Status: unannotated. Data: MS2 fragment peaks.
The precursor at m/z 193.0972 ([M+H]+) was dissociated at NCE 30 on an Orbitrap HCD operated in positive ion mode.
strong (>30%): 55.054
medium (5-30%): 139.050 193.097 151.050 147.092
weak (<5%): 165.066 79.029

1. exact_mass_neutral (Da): 192.0899
2. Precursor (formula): C10H13N2O2+
3. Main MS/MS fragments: 151.050 C7H7N2O2+; 147.092 C9H11N2+; 139.050 C6H7N2O2+; 55.054 C4H7+
4. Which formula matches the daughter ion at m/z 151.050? C7H7N2O2+
5. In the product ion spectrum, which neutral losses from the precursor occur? CH2O2 (formic acid (or H2O + CO)) to 147.092
6. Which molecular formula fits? C10H12N2O2
7. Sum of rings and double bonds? 6
8. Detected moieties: carboxylic acid, aniline nitrogen, pyridine
9. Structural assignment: O=C(O)c1ccnc(NC2CCC2)c1
